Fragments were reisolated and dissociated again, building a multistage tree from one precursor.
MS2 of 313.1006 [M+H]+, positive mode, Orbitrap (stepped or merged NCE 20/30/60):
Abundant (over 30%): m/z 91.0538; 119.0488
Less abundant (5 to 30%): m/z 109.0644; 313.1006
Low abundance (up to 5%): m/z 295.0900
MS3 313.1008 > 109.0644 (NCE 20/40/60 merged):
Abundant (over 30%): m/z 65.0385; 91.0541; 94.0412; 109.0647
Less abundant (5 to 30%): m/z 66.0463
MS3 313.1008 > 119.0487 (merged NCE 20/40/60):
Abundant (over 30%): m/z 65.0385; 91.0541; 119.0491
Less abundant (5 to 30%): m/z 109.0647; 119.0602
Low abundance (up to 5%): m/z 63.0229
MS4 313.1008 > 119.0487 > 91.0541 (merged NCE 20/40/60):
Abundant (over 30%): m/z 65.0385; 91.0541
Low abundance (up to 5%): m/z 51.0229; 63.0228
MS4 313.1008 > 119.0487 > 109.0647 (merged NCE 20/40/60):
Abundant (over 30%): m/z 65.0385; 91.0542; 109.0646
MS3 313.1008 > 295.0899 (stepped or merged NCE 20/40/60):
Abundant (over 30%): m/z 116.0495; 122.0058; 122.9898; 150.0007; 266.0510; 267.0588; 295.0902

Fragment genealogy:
C17H17N2O2S+ -(C9H10N2OS)-> C8H7O+ -(CO)-> C7H7+
C17H17N2O2S+ -(H2O)-> C17H15N2OS+
- Elemental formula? C17H16N2O2S
- Structure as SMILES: CCOc1ccc2nc(NC(=O)c3ccccc3C)sc2c1
- Compound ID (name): N-(6-ethoxy-1,3-benzothiazol-2-yl)-2-methylbenzamide
